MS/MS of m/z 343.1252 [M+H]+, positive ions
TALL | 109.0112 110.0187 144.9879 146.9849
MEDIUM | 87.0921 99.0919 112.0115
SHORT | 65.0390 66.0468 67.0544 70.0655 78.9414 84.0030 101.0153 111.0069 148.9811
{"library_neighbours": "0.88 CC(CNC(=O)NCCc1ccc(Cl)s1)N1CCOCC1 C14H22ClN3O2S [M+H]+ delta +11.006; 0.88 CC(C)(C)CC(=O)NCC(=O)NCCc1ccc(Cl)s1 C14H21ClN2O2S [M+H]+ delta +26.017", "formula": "C16H23ClN2O2S", "precursor_ion": "C16H24ClN2O2S+", "fragments": "144.9879 C6H6ClS+; 110.0187 C6H6S+; 109.0112 C6H5S+", "smiles": "C1CN(C2CCOCC2)CCN1C(=O)C(C)c1ccc(Cl)s1", "name": "2-(5-chlorothiophen-2-yl)-1-[4-(oxan-4-yl)piperazin-1-yl]propan-1-one", "instrument": "Bruker timsTOF Pro 2", "collision_energy": "60 eV", "ccs": "175.2"}
